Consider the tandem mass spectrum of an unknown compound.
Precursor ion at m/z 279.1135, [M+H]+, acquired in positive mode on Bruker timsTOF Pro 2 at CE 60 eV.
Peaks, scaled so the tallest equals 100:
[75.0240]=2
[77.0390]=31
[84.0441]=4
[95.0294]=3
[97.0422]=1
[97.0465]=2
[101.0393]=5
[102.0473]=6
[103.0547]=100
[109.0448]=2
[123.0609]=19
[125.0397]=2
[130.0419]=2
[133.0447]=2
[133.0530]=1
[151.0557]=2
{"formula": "C14H15FN2O3", "name": "(2R)-N-(8-fluoro-3,4-dihydro-2H-1-benzopyran-4-yl)-5-oxopyrrolidine-2-carboxamide", "smiles": "O=C1CCC(C(=O)NC2CCOc3c(F)cccc32)N1"}
